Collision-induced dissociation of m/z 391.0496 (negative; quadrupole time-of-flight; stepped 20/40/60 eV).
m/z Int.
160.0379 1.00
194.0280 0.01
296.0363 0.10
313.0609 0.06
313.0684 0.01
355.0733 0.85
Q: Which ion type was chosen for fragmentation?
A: [M+Cl]-
Q: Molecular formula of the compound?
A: C16H15F3N2O2S
Q: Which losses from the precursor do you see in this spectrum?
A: ClH (hydrogen chloride) to 355.0733
Q: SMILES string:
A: CC(=O)NC(CC(=O)Nc1cccc(C(F)(F)F)c1)c1cccs1
